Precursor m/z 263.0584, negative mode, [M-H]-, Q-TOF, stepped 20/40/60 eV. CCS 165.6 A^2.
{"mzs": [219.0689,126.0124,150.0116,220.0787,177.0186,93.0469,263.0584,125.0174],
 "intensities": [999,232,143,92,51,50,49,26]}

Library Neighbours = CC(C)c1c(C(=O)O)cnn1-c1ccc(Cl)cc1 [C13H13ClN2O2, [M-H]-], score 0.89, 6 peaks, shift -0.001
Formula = C13H13ClN2O2
Neutral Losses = CO2 (carbon dioxide) to 219.0689
Smiles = CC(C)c1c(C(=O)O)cnn1-c1cccc(Cl)c1
